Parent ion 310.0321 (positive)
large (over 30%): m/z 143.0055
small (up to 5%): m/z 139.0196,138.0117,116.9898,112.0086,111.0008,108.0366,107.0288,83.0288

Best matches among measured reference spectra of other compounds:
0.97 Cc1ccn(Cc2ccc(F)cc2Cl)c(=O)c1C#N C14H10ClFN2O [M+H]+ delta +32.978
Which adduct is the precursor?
[M+H]+
MONOISOTOPIC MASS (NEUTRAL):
309.0251
Formula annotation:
C12H9ClFN5S
Predicted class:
Triazolopyrimidines
Propose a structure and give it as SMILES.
Cn1nnc2c(SCc3c(F)cccc3Cl)ncnc21
Instrument:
Orbitrap ID-X
Collision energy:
NCE 60
